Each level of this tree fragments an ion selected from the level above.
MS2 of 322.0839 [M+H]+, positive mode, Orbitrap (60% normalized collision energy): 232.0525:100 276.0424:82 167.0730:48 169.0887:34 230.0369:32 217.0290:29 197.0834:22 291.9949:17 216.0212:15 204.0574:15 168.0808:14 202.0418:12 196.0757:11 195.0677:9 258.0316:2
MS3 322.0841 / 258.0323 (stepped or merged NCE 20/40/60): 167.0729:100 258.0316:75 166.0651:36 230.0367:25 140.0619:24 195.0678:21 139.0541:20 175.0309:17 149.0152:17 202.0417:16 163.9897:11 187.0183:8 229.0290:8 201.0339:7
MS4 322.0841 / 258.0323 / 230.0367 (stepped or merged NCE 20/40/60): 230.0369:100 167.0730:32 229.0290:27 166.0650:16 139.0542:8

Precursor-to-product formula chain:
C16H17ClNO4+, minus C2H8O2 gives C14H9ClNO2+, minus CO gives C13H9ClNO+
1. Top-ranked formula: C16H16ClNO4
2. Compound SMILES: c1cc(C(=O)O)c(-c2cc(C(=O)OCC)c(C)n2C)cc1Cl
